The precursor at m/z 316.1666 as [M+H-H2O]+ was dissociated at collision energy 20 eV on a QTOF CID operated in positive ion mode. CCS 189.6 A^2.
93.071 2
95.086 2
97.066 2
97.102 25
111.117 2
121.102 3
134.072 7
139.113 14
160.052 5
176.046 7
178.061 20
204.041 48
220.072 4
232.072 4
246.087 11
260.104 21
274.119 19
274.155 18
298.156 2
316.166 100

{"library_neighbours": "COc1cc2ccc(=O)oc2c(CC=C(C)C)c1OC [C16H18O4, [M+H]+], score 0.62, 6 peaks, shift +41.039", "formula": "C17H23N3O4", "neutral_losses": "C3H6 (propene) to 274.119", "smiles": "CCCC(O)(CCC)CC(=O)Nc1cccc(-c2noc(=O)[nH]2)c1"}
